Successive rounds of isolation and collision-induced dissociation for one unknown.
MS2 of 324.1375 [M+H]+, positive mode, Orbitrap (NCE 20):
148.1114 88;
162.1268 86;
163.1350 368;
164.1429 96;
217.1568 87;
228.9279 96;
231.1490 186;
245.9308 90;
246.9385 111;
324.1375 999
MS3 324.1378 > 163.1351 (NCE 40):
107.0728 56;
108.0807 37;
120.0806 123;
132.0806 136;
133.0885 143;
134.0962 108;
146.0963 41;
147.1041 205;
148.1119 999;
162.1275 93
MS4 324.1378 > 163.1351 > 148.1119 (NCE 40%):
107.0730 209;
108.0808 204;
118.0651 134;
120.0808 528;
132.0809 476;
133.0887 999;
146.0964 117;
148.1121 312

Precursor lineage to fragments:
C15H22N3O3S+ -(C4H5N2O3S)-> C11H17N+ -(CH3)-> C10H14N+
1. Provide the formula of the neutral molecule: C15H21N3O3S
2. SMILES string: Cc1onc(N)c1S(=O)(=O)N(C)c1ccc(C(C)(C)C)cc1
